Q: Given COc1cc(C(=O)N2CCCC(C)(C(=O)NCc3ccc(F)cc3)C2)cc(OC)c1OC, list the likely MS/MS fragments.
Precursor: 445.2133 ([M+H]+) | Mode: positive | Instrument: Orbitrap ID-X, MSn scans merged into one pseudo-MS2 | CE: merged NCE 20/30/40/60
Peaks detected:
Large: 195.0652 | Medium: 53.0385,77.0385,79.0541,81.0334,95.0491,96.0569,124.0518,139.0754,152.0467,167.0703,445.2136
